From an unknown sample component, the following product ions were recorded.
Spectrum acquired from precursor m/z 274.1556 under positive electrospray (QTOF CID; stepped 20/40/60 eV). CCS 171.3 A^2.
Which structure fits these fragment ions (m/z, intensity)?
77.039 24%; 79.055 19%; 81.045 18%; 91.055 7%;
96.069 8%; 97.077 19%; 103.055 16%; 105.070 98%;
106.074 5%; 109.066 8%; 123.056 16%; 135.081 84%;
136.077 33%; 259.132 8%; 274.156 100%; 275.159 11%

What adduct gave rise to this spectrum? [M+H]+
Proposed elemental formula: C15H19N3O2
Deduced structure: COc1c(C)cccc1CNC(=O)c1cc(C)nn1C
Name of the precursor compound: N-[(2-methoxy-3-methylphenyl)methyl]-1,3-dimethyl-1H-pyrazole-5-carboxamide
